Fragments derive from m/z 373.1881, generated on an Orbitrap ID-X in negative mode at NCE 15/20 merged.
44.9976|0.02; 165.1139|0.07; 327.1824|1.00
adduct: [M+HCOO]-
formula: C18H24N4O2
smiles: COc1cccc(CCC(=O)N2CCC(c3n[nH]c(C)n3)CC2)c1
name: 3-(3-METHOXYPHENYL)-1-[4-(5-METHYL-4H-1,2,4-TRIAZOL-3-YL)PIPERIDIN-1-YL]PROPAN-1-ONE
